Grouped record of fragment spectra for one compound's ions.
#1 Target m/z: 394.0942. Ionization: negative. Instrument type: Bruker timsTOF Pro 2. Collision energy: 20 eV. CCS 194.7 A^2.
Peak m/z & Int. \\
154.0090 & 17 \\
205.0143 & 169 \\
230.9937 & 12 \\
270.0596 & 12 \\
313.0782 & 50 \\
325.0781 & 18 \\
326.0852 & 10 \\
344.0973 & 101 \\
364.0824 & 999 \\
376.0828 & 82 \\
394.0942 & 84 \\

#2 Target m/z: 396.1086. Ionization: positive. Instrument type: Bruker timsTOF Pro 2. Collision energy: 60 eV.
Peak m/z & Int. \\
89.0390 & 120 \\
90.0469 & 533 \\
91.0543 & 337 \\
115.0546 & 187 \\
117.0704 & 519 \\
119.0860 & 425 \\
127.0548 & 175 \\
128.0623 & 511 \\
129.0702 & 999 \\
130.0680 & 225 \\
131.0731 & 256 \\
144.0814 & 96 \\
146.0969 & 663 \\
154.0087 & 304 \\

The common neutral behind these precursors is 395.1015 from 394.0942 as [M-H]-; 395.1013 from 396.1086 as [M+H]+.
Which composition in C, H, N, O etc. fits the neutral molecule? C19H19F2NO4S
Give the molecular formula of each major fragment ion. from the [M+H]+ precursor, 146.0969 C10H12N+, 129.0702 C10H9+, 128.0623 C10H8+, 117.0704 C9H9+, 90.0469 C7H6+
Resolved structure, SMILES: O=C(Cc1ccc(S(=O)(=O)C(F)F)cc1)N1CCc2ccccc2C1CO
